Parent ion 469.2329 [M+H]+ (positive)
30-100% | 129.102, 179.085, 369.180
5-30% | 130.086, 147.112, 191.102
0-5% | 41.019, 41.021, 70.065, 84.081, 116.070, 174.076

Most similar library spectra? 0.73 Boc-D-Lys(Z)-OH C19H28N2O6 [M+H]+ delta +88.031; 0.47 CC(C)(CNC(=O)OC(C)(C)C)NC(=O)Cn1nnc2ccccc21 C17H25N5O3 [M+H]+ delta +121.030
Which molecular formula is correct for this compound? C26H32N2O6
How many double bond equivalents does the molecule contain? 12
What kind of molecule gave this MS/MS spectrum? Benzenoids > Fluorenes
What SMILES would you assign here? CN(C(=O)OCC1c2ccccc2-c2ccccc21)C(CCCNC(=O)OC(C)(C)C)C(=O)O
Name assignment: Fmoc-N-Me-Orn(Boc)-OH
Which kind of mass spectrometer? Orbitrap ID-X
Collision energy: 20% (normalized)
